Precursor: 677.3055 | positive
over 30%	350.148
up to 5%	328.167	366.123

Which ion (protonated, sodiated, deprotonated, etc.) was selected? [2M+Na]+. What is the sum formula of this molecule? C18H21N3O3. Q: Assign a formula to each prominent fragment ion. 350.148 C18H21N3NaO3+. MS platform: Bruker timsTOF Pro 2. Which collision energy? 20 eV. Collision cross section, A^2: 266.3.
